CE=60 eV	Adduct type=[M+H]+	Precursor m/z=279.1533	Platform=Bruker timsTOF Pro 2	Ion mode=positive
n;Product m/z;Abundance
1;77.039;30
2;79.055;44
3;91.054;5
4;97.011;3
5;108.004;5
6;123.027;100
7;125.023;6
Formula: C15H22N2OS
Smiles: Cc1ccc(SCCNC(=O)NC2CCCC2)cc1
